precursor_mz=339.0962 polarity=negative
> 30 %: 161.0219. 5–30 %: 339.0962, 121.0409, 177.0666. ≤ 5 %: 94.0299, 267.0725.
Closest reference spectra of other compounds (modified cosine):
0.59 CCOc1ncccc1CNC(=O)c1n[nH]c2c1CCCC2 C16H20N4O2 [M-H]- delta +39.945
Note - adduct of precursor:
[M-H]-
Neutral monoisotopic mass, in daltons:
340.1035
What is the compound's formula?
C16H15F3N2O3
Identify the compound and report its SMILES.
CC(Oc1ccccc1C(F)(F)F)C(=O)NCc1ccnc(O)c1
Identify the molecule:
N-[(2-hydroxypyridin-4-yl)methyl]-2-[2-(trifluoromethyl)phenoxy]propanamide
Instrument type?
Bruker timsTOF Pro 2
Collision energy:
20/40/60 eV combined
Collision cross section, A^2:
171.4
